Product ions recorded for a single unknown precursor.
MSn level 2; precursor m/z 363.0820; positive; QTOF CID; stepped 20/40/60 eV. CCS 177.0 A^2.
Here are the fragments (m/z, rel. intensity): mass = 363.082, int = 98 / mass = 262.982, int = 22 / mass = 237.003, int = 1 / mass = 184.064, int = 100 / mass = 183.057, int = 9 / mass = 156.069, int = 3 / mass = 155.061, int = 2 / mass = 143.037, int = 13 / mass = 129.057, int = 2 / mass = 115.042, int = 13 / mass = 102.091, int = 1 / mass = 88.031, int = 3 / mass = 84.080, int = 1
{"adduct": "[M+H]+", "neutral_mass": "362.0742", "formula": "C16H19BrN4O", "rdbe": "9", "groups": "amide, primary amine, benzene ring, pyrrolidine, pyrazole, aryl bromide", "smiles": "C1CN(C(=O)c2cc(C)n(-c3ccc(Br)cc3)n2)CC1CN"}
